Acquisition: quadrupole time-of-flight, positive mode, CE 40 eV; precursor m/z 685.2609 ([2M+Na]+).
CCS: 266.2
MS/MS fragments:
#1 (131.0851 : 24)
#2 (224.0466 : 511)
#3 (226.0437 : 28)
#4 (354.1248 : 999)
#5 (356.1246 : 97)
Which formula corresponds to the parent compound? C17H21N3O2S. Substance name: 1-cyclobutyl-N-(5-methyl-2,3-dihydro-1H-inden-1-yl)-1H-pyrazole-4-sulfonamide. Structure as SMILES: Cc1ccc2c(c1)CCC2NS(=O)(=O)c1cnn(C2CCC2)c1.
